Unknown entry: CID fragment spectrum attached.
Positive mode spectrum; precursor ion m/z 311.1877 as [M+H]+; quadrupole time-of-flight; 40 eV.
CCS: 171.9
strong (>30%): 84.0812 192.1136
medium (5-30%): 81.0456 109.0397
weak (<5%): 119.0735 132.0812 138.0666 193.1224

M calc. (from [M+H]+): 311.1877 - 1.0073 = 310.1804 Da
Elemental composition C18H22N4O (+3.4 ppm, RDBE 10), picked from 22 formulas within 10 ppm.
Assigned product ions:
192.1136 C10H14N3O+, loss of C8H9N
109.0397 C5H5N2O+, loss of C13H18N2
84.0812 C5H10N+, loss of C13H13N3O
81.0456 C4H5N2+, loss of C14H18N2O
Bond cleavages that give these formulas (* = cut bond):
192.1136 *CC1CCCN1C(=O)Cc1ccn[nH]1
109.0397 *C(=O)Cc1ccn[nH]1
84.0812 *CC1CCCN1*
81.0456 *Cc1ccn[nH]1
In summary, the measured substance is c1cc(CC(=O)N2CCCC2CN2CCc3ccccc32)[nH]n1, of composition C18H22N4O.
